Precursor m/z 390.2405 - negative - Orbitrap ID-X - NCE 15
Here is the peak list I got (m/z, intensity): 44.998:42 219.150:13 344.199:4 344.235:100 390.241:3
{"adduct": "[M+HCOO]-", "formula": "C20H31N3O2", "fragments": "344.235 C20H30N3O2-, 219.150 C13H19N2O-", "smiles": "CCCN(CCC)C(=O)c1ccc(NC(=O)NC2CCCCC2)cc1"}
